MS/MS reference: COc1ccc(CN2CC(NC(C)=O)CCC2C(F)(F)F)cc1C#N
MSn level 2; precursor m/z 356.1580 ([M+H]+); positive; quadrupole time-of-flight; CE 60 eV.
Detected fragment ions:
65.0396:3 77.0393:13 91.0549:100 103.0421:7 105.0341:4 117.0577:9 118.0654:9 119.0497:14 146.0604:51
CCS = 179.6
